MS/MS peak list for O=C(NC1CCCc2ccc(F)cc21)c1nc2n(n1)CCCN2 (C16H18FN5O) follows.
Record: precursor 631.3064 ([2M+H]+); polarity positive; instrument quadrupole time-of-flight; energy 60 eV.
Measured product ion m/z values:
151.0618 999
168.0883 991
149.0764 211
CCS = 263.6
